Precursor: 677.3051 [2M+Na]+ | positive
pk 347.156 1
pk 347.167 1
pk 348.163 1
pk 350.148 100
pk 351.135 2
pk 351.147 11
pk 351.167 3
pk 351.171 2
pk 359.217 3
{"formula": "C18H21N3O3", "instrument": "Bruker timsTOF Pro 2", "collision_energy": "40 eV", "ccs": "263.4"}
